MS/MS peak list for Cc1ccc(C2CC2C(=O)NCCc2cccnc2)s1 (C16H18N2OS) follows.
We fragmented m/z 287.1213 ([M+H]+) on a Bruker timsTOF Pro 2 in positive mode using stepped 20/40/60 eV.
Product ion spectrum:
77.038 0.07 C6H5+; 78.034 0.09 C5H4N+; 106.066 1.00 C7H8N+; 137.042 0.04 C8H9S+; 165.037 0.06 C9H9OS+; 287.122 0.46 C16H19N2OS+
CCS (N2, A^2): 167.2
